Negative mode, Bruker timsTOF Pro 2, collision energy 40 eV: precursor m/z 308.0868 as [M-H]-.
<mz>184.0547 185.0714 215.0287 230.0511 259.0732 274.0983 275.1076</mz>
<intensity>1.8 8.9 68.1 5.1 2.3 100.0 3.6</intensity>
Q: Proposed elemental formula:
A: C17H15N3OS
Q: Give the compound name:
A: 5-methyl-6-phenyl-2-{[(pyridin-2-yl)methyl]sulfanyl}-1,4-dihydropyrimidin-4-one
Q: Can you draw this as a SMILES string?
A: Cc1c(-c2ccccc2)[nH]c(SCc2ccccn2)nc1=O
